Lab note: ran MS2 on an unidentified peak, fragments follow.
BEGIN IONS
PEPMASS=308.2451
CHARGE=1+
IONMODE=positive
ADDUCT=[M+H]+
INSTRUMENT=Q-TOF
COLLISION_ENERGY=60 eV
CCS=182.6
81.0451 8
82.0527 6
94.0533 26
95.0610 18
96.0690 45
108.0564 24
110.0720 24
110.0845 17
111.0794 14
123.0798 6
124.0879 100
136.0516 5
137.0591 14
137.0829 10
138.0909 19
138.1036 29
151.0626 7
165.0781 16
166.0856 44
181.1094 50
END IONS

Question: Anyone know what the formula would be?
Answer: C16H29N5O
Question: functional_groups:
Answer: aniline nitrogen, urea, imidazole
Question: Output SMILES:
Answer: C(NC(=O)N(C)C1CCCCCC1)c1cnc(N(C)C)n1C
